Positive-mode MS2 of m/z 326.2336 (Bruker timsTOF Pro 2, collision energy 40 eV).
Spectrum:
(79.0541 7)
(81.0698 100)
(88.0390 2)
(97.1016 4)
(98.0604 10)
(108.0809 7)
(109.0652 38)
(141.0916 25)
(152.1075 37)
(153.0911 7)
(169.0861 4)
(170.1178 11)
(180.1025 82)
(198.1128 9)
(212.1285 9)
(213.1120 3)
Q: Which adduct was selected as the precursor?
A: [M+H]+
Q: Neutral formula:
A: C18H31NO4
Q: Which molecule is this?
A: methyl 4-{[2-(cycloheptyloxy)ethyl]carbamoyl}cyclohexane-1-carboxylate
Q: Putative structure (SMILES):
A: COC(=O)C1CCC(C(=O)NCCOC2CCCCCC2)CC1
